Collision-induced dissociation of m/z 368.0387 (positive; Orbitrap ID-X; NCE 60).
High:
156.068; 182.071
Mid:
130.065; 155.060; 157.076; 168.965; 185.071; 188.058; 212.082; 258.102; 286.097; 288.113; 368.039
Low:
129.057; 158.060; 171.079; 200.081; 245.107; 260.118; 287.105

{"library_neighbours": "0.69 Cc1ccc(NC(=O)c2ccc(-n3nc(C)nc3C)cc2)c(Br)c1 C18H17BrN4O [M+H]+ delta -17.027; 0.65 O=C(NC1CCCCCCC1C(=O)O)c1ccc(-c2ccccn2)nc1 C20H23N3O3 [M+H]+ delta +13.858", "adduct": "[M+H]+", "formula": "C18H14BrN3O", "fragments": "182.071 C11H8N3+, 157.076 C10H9N2+, 156.068 C10H8N2+", "rdbe": "13", "smiles": "O=C(NCc1ccccc1Br)c1ccc(-c2cccnc2)nc1", "name": "N-[(2-BROMOPHENYL)METHYL]-[2,3'-BIPYRIDINE]-5-CARBOXAMIDE"}
